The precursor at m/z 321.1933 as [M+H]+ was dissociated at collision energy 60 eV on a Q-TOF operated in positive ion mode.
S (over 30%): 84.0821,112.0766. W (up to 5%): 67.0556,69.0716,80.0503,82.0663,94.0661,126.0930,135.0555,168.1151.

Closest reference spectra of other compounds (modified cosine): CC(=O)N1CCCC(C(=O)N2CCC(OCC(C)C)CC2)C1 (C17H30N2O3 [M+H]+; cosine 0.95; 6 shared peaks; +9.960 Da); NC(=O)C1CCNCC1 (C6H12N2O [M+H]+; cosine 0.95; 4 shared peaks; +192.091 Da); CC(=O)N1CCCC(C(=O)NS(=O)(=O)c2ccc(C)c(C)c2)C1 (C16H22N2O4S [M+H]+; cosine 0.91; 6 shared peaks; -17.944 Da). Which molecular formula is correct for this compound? C16H24N4O3. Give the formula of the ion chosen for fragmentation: C16H25N4O3+. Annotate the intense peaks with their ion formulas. 112.0766 C6H10NO+, 94.0661 C6H8N+, 84.0821 C5H10N+. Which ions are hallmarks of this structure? 84.0821 = tetrahydropyridinium (piperidine type). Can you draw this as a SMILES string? CC(=O)N1CCCC(C(=O)N2CCC(c3nc(C)no3)CC2)C1.
